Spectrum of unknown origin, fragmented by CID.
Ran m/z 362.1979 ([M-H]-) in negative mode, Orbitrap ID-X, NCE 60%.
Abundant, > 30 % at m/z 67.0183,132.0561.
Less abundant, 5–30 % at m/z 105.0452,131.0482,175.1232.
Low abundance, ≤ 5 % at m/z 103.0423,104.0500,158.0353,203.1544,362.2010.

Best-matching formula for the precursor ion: C21H24N5O-. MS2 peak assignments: 175.1232 C11H15N2-, 158.0353 C8H4N3O-, 132.0561 C7H6N3-, 131.0482 C7H5N3-, 105.0452 C6H5N2-, 104.0500 C7H6N-, 67.0183 C4H3O-. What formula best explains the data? C21H25N5O. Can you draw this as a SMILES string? O=C(Nc1ccc2[nH]ncc2c1)C1CCn2c(cnc2C2CCCCC2)C1.
